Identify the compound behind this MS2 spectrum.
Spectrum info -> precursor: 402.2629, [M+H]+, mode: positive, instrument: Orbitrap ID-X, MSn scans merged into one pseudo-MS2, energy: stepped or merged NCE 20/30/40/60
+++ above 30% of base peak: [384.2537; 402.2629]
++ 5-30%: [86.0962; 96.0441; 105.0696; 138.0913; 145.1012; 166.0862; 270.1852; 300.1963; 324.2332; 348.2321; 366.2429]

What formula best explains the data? C24H35NO4
Structure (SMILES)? CC1=CC2C3C4OC(C)(CCC4O)C3CC(=O)C23C(=O)NC(CC(C)C)C3C1C
